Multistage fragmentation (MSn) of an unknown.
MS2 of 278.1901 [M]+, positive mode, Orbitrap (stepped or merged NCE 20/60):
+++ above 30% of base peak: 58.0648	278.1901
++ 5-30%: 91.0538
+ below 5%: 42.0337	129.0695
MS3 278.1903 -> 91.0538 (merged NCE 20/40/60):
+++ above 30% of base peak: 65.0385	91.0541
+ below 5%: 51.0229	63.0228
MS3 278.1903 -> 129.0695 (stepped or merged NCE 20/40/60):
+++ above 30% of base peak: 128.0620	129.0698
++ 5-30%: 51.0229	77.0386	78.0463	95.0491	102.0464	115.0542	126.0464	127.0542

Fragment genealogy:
C20H24N+ -(C10H15N)-> C10H9+
Formula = C20H24N+
Class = Diphenylmethanes
Smiles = C[N+]1(C)CCC(=C(c2ccccc2)c2ccccc2)CC1
Name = Diphemanil
